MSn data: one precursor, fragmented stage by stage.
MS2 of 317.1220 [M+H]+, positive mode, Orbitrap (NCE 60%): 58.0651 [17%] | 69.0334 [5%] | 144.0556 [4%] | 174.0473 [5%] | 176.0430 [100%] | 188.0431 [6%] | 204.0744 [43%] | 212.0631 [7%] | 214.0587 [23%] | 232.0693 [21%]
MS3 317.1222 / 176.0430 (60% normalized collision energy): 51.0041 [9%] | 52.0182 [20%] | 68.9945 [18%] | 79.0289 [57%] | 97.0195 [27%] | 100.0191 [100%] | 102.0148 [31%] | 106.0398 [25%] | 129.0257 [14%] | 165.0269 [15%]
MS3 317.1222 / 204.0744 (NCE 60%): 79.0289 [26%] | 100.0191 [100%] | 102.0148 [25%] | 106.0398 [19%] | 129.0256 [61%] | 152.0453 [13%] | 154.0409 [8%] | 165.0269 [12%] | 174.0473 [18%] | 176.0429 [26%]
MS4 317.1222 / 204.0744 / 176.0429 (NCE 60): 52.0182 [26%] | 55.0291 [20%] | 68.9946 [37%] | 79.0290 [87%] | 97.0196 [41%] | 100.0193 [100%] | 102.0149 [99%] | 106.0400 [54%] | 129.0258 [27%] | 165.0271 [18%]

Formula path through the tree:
C13H16F3N4O2+, minus C7H11NO2 gives C6H5F3N3+
C13H16F3N4O2+, minus C5H7NO2 gives C8H9F3N3+, minus C2H4 gives C6H5F3N3+
Question: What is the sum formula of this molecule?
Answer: C13H15F3N4O2
Question: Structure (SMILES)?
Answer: C1(C(=O)NC2CC2)CN(c2nccc(C(F)(F)F)n2)CCO1
